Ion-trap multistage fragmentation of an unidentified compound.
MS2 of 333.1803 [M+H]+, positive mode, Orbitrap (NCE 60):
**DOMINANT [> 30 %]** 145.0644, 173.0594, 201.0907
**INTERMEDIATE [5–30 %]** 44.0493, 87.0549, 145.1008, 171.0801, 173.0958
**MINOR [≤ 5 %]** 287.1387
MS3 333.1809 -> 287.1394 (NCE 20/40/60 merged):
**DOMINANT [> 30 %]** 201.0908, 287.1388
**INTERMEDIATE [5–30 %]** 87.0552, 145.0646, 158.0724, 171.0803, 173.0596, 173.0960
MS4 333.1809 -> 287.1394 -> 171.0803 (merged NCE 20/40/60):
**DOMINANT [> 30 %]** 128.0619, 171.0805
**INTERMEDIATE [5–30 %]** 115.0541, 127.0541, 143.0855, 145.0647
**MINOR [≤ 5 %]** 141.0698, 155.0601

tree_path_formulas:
C18H25N2O4+ -(C2H6O)-> C16H19N2O3+ -(C4H8N2O2)-> C12H11O+
1. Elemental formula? C18H24N2O4
2. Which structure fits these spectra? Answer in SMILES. CCOCCN1C(=O)NC2c3cc(C)ccc3OC13CCCOC23
